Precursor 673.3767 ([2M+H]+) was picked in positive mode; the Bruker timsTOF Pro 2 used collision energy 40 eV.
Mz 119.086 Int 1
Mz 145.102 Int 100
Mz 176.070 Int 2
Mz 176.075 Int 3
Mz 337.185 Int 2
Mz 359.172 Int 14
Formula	C21H24N2O2
Fragments	145.102 C11H13+
Smiles	c1cc(C)ccc1C(NC(=O)c1ccc(CNC(C)=O)cc1)C1CC1
